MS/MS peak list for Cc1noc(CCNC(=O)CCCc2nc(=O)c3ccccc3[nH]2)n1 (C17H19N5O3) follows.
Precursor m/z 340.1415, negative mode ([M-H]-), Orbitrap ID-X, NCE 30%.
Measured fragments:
159.0555, 25;
171.0555, 6;
213.0660, 18;
230.0924, 100
